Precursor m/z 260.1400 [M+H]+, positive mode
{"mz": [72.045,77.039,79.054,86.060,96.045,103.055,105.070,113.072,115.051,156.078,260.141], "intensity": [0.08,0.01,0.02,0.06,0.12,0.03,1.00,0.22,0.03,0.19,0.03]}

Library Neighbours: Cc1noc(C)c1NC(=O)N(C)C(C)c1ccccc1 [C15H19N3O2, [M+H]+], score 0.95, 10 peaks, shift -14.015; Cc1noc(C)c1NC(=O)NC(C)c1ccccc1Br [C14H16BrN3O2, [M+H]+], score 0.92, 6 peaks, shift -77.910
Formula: C14H17N3O2
Fragments: 156.078 C6H10N3O2+, 113.072 C5H9N2O+, 105.070 C8H9+, 96.045 C5H6NO+, 72.045 C3H6NO+
Rdbe: 8
Groups: urea, benzene ring
Smiles: Cc1noc(C)c1NC(=O)NC(C)c1ccccc1
Instrument: Bruker timsTOF Pro 2
Collision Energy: 20 eV
Ccs: 159.2
